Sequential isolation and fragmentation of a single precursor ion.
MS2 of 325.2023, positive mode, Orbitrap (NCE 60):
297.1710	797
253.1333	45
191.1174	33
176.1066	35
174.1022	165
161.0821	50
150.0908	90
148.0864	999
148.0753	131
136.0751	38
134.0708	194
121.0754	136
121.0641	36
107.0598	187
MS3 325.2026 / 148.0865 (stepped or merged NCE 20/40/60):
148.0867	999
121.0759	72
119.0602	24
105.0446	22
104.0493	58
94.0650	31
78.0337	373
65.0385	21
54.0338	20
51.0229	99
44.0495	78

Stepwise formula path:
C19H25N4O+, minus C11H15NO gives C8H10N3+
Adduct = [M+H]+
Formula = C19H24N4O
Smiles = COc1cccc(N2CCN(c3cc(C4CCC4)ncn3)CC2)c1
